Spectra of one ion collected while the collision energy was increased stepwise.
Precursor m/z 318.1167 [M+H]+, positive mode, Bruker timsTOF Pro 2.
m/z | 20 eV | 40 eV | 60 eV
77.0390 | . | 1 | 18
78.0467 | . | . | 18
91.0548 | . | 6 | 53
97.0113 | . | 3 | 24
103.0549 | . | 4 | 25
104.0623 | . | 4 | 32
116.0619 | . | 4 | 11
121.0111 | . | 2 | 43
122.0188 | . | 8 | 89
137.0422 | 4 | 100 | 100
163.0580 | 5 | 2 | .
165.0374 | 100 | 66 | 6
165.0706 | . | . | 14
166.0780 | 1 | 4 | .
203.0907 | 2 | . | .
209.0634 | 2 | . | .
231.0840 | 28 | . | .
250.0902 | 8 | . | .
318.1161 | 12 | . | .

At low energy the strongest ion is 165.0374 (C9H9OS+), but at high energy 137.0422 (C8H9S+) outgrows it.
FORMULA: C17H19NO3S
SMILES: c1cc(C)c(C(=O)N2CCOC(c3ccco3)C2)cc1SC
